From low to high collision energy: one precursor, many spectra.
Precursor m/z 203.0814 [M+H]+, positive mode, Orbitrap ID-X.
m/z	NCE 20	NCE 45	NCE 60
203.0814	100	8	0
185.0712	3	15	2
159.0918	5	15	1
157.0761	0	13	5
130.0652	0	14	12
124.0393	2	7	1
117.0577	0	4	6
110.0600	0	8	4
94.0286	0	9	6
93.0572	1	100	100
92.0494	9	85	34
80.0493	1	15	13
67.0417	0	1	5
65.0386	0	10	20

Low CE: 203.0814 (C11H11N2O2+) most intense. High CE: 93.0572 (C6H7N+) most intense.
Top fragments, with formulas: 185.0712 C11H9N2O+; 159.0918 C10H11N2+; 157.0761 C10H9N2+; 93.0572 C6H7N+; 92.0494 C6H6N+; 80.0493 C5H6N+; 65.0386 C5H5+. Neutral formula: C11H10N2O2. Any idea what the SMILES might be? O=C(O)c1cccn1Cc1cccnc1.
